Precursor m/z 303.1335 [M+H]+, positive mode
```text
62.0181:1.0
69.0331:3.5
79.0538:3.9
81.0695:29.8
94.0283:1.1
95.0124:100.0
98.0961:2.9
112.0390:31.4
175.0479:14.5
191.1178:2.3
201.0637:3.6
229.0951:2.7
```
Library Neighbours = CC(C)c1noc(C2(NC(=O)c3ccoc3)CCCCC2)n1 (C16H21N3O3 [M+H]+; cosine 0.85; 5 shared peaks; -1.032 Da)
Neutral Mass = 302.1267
Formula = C16H18N2O4
Fragments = 112.0390 C5H6NO2+, 95.0124 C5H3O2+, 81.0695 C6H9+, 79.0538 C6H7+, 69.0331 C4H5O+
Groups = amide, furan
Smiles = O=C(NC1CCCCC1NC(=O)c1ccco1)c1ccco1
Instrument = Orbitrap ID-X
Collision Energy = 60% (normalized)
